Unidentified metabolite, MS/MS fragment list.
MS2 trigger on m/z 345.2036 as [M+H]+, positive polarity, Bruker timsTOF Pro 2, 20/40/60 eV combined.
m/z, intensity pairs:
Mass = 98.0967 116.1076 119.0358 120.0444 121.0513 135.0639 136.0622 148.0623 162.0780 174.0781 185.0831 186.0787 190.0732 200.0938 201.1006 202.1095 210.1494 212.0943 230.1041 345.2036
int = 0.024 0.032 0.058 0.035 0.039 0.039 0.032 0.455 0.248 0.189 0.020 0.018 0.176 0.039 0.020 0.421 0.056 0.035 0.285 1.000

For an [M+H]+ ion, the uncharged species has mass 345.2036 - 1.0073 = 344.1963 Da.
Candidate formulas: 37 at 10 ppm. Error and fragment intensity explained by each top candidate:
C17H24N6O2 +0.7 ppm, 100%
C15H29N4O3P -4.1 ppm, 96%
C16H29ClN4O2 -4.6 ppm, 91%
C17H24N6O2 explains the most fragment signal, so it is taken as the formula (+0.7 ppm, 9 rings plus double bonds).
What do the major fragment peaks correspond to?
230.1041 C11H12N5O+, loss of C6H13NO
202.1095 C10H12N5+, loss of C7H13NO2
174.0781 C8H8N5+, loss of C9H17NO2
162.0780 C7H8N5+, loss of C10H17NO2
148.0623 C6H6N5+, loss of C11H19NO2
Portions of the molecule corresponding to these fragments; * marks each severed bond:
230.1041 *C(=O)C1CCN(c2ncnc3nc[nH]c23)CC1
202.1095 *C1CCN(c2ncnc3nc[nH]c23)CC1
The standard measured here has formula C17H24N6O2 and structure CC1CN(C(=O)C2CCN(c3ncnc4nc[nH]c34)CC2)CC(C)O1.
